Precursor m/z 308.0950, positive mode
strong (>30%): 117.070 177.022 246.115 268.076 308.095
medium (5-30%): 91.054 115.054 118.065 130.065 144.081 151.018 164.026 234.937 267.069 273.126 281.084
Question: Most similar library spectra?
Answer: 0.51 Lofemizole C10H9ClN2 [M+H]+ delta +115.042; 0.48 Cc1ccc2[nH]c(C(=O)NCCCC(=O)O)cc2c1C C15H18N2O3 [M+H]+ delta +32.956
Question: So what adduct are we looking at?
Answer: [M+H]+
Question: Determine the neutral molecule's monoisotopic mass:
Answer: 307.0876
Question: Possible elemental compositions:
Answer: C18H14ClN3 (+0.3 ppm), C7H19ClFN5O3S (-1.3 ppm), C10H18ClN5O2S (+2.4 ppm), C15H15ClFN3O (-3.4 ppm), C8H14F5N5S (-4.2 ppm); 26 CHNOPSFCl formulas within 5 ppm
Question: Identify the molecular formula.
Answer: C18H14ClN3
Question: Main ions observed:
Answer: 268.076 C16H13ClN2+; 246.115 C17H14N2+; 177.022 C9H6ClN2+
Question: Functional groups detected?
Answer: nitrile, benzene ring, pyrazole, aryl chloride
Question: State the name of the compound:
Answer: [1-(4-chlorophenyl)-3-(4-methylphenyl)-1H-pyrazol-5-yl]acetonitrile
Question: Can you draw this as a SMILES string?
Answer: Cc1ccc(-c2cc(CC#N)n(-c3ccc(Cl)cc3)n2)cc1
Question: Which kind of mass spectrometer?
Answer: Orbitrap ID-X
Question: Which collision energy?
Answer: 45% (normalized)
